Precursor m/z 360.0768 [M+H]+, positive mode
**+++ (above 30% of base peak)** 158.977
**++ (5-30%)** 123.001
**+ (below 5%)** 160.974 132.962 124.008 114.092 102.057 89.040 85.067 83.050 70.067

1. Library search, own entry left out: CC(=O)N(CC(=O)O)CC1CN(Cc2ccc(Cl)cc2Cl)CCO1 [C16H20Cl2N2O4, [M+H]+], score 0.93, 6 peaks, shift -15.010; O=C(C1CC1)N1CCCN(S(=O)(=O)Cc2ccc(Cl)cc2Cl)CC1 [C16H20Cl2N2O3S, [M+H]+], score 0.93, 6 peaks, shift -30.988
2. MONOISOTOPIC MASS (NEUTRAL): 359.0691
3. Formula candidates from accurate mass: C16H19Cl2NO4 (+1.1 ppm), C14H18ClN3O4S (-3.2 ppm), C8H15F5N3O5P (+7.2 ppm); 117 CHNOPSFCl formulas within 10 ppm
4. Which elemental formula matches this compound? C16H19Cl2NO4
5. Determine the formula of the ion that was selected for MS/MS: C16H20Cl2NO4+
6. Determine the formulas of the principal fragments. 158.977 C7H5Cl2+, 124.008 C7H5Cl+, 123.001 C7H4Cl+, 89.040 C7H5+, 70.067 C4H8N+
7. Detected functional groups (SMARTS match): carboxylic acid; amide; benzene ring; aryl chloride
8. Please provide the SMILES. O=C(O)CCN(C(=O)Cc1ccc(Cl)c(Cl)c1)C1CCOCC1
9. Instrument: Bruker timsTOF Pro 2
10. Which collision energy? 60 eV
11. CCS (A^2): 179.9
